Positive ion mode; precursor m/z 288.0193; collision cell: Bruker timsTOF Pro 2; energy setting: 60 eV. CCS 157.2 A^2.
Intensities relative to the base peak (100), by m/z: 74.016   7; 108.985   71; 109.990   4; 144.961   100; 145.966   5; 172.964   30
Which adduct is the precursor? [M+H]+
Which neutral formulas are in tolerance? C12H11Cl2NO3 (+1.5 ppm), C11H5N5O3S (+2.5 ppm), C14HF4N3 (+4.8 ppm), C10H8Cl2FN5 (-7.2 ppm); 46 CHNOPSFCl formulas within 10 ppm
Which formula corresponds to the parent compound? C12H11Cl2NO3
Peak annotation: 144.961 C6H3Cl2+, 108.985 C6H2Cl+, 74.016 C6H2+
Substructures: carboxylic acid; amide; benzene ring; aryl chloride
Proposed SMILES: O=C(O)CN(C(=O)c1cc(Cl)ccc1Cl)C1CC1
